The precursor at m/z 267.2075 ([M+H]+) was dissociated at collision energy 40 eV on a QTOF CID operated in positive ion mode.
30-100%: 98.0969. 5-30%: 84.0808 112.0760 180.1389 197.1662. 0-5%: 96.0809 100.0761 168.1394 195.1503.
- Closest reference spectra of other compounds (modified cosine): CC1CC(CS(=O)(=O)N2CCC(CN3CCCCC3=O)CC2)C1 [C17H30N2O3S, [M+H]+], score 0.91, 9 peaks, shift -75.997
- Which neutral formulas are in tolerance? C8H26N8S (+0.4 ppm), C12H27FN2O3 (-1.3 ppm), C15H26N2O2 (+3.0 ppm); 5 CHNOPSFCl formulas within 10 ppm
- Neutral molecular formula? C15H26N2O2
- Annotate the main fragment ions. 197.1662 C11H21N2O+; 180.1389 C11H18NO+; 98.0969 C6H12N+
- Top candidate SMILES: CC(C)C(=O)N1CCC(CN2CCCCC2=O)CC1
